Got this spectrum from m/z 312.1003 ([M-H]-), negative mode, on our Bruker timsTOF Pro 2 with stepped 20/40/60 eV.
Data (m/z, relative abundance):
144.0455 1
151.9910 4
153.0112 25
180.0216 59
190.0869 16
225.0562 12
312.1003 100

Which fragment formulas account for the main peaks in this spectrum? 190.0869 C11H12NO2-, 180.0216 C9H7ClNO-, 153.0112 C8H6ClO-
Which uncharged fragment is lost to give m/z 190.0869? C4H7ClO2
Predicted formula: C15H20ClNO4
Putative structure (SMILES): CC(C)Oc1ccc(CN2CCOCC2C(=O)O)cc1Cl
